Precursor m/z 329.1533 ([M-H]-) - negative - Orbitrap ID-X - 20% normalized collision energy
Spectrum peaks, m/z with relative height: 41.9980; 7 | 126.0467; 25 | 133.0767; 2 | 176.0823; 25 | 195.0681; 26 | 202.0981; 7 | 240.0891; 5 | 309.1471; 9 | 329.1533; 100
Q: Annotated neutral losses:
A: FH (hydrogen fluoride) to 309.1471
Q: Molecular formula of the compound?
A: C16H19FN6O
Q: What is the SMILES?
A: Cc1ncnc(N2CCN(C(=O)c3cc(C4CC4)[nH]n3)CC2)c1F
